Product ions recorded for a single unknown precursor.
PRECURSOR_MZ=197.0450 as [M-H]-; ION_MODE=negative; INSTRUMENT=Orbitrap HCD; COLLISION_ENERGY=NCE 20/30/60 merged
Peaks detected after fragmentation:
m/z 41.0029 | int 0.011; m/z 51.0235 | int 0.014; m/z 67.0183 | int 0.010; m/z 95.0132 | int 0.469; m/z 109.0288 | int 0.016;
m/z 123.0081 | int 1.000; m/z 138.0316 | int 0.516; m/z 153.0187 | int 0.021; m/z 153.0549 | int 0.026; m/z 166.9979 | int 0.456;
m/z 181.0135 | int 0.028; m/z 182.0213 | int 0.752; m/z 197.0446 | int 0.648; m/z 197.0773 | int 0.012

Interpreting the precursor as [M-H]- gives M = 197.0450 + 1.0073, i.e. 198.0523 Da.
We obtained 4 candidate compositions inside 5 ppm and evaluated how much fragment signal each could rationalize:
C7H12F2O2S -1.7 ppm, 85%
C9H10O5 -2.8 ppm, 100%
C5H6F4N4 -2.9 ppm, 24%
In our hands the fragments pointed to C9H10O5: -2.8 ppm, RDBE 5.
Product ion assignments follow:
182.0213 C8H6O5-, loss of a methyl radical (CH3)
166.9979 C7H3O5-, loss of C2H6
138.0316 C7H6O3-, loss of C2H3O2
123.0081 C6H3O3-, loss of C3H6O2
Fragment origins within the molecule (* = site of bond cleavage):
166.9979 *Oc1ccc(C(=O)O)c(O)c1O*
Which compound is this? 2-Hydroxy-3,4-dimethoxybenzoic acid, C9H10O5, SMILES Oc1c(C(=O)O)ccc(OC)c1OC.
